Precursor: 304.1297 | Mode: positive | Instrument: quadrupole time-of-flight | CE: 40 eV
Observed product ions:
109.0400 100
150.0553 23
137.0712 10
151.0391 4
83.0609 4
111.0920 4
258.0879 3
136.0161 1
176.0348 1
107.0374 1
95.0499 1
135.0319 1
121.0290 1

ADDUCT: [M+H]+
FORMULA: C15H17N3O4
SMILES: CCn1nc(C)cc1C(=O)Nc1ccc(C(=O)O)c(OC)c1
